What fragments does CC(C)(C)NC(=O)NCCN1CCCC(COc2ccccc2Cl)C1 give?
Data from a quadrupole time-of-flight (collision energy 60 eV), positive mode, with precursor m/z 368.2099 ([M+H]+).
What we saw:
strong (>30%): 110.097 [C7H12N+] 87.056 [C3H7N2O+]
medium (5-30%): 252.115 [C14H19ClNO+] 141.010 [C7H6ClO+] 124.112 [C8H14N+] 113.071 [C5H9N2O+] 112.112 [C7H14N+] 99.056 [C4H7N2O+] 98.097 [C6H12N+] 96.081 [C6H10N+] 82.066 [C5H8N+]
weak (<5%): 125.119 [C8H15N+]
Ion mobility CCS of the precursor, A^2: 192.7
